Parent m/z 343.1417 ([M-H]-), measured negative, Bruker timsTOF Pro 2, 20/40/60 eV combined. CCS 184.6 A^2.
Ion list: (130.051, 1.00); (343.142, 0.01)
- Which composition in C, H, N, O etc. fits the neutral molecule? C17H20N4O4
- Output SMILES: CCc1c(NC(=O)N2CCOC(C(=O)O)C2)cnn1-c1ccccc1
